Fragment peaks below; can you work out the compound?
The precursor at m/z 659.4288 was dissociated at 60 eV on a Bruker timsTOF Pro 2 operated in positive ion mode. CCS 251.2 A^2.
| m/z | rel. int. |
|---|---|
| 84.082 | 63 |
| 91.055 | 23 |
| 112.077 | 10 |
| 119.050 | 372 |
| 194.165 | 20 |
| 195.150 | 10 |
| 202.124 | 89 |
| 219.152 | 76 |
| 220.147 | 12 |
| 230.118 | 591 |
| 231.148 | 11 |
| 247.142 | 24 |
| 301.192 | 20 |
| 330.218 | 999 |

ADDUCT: [2M+H]+
FORMULA: C19H27N3O2
SMILES: C1CCN(C(=O)C2CCCN(C(=O)c3ccc(C)cc3)C2)CC1N
